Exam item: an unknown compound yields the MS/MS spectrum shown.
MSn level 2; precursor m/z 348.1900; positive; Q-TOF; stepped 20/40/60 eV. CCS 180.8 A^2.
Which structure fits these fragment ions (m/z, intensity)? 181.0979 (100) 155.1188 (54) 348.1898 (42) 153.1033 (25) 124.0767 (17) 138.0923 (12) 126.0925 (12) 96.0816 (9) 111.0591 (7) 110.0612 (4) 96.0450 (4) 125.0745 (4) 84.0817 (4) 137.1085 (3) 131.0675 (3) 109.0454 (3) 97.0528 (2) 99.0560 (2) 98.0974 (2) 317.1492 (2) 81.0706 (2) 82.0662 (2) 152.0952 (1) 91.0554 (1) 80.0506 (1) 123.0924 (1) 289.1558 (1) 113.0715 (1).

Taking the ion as [M+H]+, the neutral mass is 348.1900 - 1.0073 = 347.1827 Da.
formula_candidates=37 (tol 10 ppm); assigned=C16H24F3N3O2; error=+1.9 ppm; rdbe=5
The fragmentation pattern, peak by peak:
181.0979 C9H13N2O2+, loss of C7H12F3N
155.1188 C8H15N2O+, loss of C8H10F3NO
131.0675 C7H9F2+, loss of C9H16FN3O2
126.0925 C7H12NO+, loss of C9H13F3N2O
111.0591 C7H8F+, loss of C9H17F2N3O2
96.0816 C6H10N+, loss of C10H15F3N2O2
84.0817 C5H10N+, loss of C11H15F3N2O2; tetrahydropyridinium (piperidine type)
Substructures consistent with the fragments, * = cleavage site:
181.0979 *C(=O)N1CCCC2C(=O)N(C)CC21
155.1188 *N1CCCC2C(=O)N(C)CC21
96.0816 *NC(*)C1CCCC1
Compound: CN1CC2C(CCCN2C(=O)NC(C2CCCC2)C(F)(F)F)C1=O; Formula: C16H24F3N3O2
